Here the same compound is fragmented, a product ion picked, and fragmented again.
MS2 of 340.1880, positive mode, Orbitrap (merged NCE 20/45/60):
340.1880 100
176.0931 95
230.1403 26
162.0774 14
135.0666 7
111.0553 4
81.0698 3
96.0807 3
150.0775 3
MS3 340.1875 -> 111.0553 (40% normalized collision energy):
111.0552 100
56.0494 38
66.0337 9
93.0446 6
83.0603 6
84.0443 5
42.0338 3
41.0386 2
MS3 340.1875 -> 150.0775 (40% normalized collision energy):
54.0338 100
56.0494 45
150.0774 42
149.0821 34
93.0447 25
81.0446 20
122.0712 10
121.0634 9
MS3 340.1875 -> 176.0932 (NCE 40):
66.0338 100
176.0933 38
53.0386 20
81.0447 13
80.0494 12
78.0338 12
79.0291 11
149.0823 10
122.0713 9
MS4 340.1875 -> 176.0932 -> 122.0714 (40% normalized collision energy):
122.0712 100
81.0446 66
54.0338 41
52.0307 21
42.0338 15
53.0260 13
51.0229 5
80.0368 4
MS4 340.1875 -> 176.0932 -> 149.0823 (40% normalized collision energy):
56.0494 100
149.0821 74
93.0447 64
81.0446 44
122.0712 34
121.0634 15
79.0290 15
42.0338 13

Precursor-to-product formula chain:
C17H22N7O+ -(C12H15N5)-> C5H7N2O+
C17H22N7O+ -(C11H14N2O)-> C6H8N5+
C17H22N7O+ -(C9H12N2O)-> C8H10N5+ -(C2H2N2)-> C6H8N3+
C17H22N7O+ -(C9H12N2O)-> C8H10N5+ -(CHN)-> C7H9N4+
Adduct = [M+H]+
Formula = C17H21N7O
Smiles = O(CC1CCCN(c2ccc3nnc(C)n3n2)C1)c1ncc(C)cn1
